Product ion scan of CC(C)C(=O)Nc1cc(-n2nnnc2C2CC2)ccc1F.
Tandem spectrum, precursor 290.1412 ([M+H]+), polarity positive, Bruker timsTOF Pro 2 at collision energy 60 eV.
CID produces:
(78.0351,9)
(83.0305,17)
(90.0351,19)
(97.0335,8)
(98.0412,100)
(105.0458,17)
(110.0412,19)
(117.0583,8)
(124.0485,17)
(125.0522,38)
(151.0549,60)
(164.0632,13)
(165.0681,10)
(176.0627,14)
(177.0698,16)
(190.0781,9)
Collision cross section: 169.8
